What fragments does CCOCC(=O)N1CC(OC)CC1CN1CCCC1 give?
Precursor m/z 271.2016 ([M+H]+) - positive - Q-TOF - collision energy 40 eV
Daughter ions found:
82.0653 10 C5H8N+
86.0599 9 C4H8NO+
94.0654 27 C6H8N+
126.0916 13 C7H12NO+
136.1121 9 C9H14N+
140.0711 12 C7H10NO2+
159.0891 11 C7H13NO3+
200.1288 100 C10H18NO3+
